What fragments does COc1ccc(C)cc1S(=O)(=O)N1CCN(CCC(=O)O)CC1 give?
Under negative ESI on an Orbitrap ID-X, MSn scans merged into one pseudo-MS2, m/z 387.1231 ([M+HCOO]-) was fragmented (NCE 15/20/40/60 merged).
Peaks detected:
**MAJOR (>30%)** 341.117
**MODERATE (5-30%)** 63.962,64.970,122.037,149.038,200.038,255.081
**MINOR (<5%)** 44.998,107.050,171.012,185.027,209.038
